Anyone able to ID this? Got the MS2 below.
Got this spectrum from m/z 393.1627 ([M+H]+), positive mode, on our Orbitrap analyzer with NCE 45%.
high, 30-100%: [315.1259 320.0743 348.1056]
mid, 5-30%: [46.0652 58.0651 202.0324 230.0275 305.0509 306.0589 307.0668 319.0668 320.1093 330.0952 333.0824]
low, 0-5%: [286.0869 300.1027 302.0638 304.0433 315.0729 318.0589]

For [M+H]+ the neutral molecule weighs 393.1627 - 1.0073 = 392.1554.
Accurate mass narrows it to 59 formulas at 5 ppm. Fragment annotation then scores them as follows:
C15H25F5N2O2S -0.7 ppm, 91%
C23H24N2O2S -1.1 ppm, 97%
C14H26FN6O2PS -1.4 ppm, 88%
C15H26ClFN6OS -1.8 ppm, 90%
Consensus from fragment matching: C23H24N2O2S (-1.1 ppm error, RDBE 13).
How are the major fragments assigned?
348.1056 C21H18NO2S+, loss of dimethylamine or ethylamine (C2H7N)
333.0824 C20H15NO2S+, loss of C3H10N
320.0743 C19H14NO2S+, loss of C4H11N
307.0668 C18H13NO2S+, loss of C5H12N
306.0589 C18H12NO2S+, loss of C5H13N
230.0275 C12H8NO2S+, loss of C11H17N
58.0651 C3H8N+, loss of C20H17NO2S; dimethyliminium
Substructures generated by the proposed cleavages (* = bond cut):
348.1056 *CC(C)c1ccc(-c2c(O)cc(C)c3[nH]c(=O)c4sccc4c23)cc1
333.0824 *C(C)c1ccc(-c2c(O)cc(C)c3[nH]c(=O)c4sccc4c23)cc1
307.0668 *c1ccc(-c2c(O)cc(C)c3[nH]c(=O)c4sccc4c23)cc1
306.0589 *c1ccc(-c2c(O)cc(C)c3[nH]c(=O)c4sccc4c23)cc1
The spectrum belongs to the C23H24N2O2S compound [nH]1c(=O)c2sccc2c2c(-c3ccc(C(C)CN(C)C)cc3)c(O)cc(C)c12.
Record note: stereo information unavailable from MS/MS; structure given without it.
